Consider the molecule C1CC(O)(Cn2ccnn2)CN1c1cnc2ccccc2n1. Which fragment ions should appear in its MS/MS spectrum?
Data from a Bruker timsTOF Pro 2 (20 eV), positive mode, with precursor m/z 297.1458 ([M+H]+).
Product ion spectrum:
peak_mz|RelativeIntensity|label
146.072|13|C8H8N3+
158.072|60|C9H8N3+
198.103|10|C12H12N3+
210.104|16|C13H12N3+
212.119|3|C13H14N3+
226.099|3|C13H12N3O+
228.114|14|C13H14N3O+
297.147|100|C15H17N6O+
Ion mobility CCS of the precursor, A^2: 166.2
